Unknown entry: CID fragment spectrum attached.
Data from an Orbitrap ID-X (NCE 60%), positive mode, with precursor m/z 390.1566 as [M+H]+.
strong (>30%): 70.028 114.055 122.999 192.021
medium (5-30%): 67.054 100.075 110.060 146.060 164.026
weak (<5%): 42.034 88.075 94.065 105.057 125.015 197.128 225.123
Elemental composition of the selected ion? C20H25ClN3O3+
Any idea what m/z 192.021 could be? C10H7ClNO+
Assign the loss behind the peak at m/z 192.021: C10H18N2O2
Any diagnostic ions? 100.075 = methylene-morpholinium
Write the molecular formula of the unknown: C20H24ClN3O3
Functional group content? amide, benzene ring, indole, piperidine, morpholine, aryl chloride
Structure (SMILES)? Cn1c(C(=O)N2CCCC(C(=O)N3CCOCC3)C2)c(Cl)c2ccccc21
